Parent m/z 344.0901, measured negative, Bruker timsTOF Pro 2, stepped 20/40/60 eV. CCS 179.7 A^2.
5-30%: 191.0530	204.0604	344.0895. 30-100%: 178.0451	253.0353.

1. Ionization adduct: [M-H]-
2. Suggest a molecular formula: C17H19N3OS2
3. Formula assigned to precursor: C17H18N3OS2-
4. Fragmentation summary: 253.0353 C10H11N3OS2-; 204.0604 C10H10N3S-; 178.0451 C8H8N3S-
5. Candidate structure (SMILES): Cc1nc(NCCS(=O)Cc2ccccc2)c2c(C)csc2n1
6. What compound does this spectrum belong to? 2,5-dimethyl-N-(2-phenylmethanesulfinylethyl)thieno[2,3-d]pyrimidin-4-amine
